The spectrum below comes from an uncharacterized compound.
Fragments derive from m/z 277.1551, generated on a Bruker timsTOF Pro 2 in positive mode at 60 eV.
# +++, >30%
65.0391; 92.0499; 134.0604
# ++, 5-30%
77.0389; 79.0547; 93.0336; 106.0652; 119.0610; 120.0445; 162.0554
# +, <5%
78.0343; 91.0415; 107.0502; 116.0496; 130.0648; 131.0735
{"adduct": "[M+H]+", "formula": "C15H20N2O3", "smiles": "CC1(C)COCCN1C(=O)c1cccc(NC(C)=O)c1"}
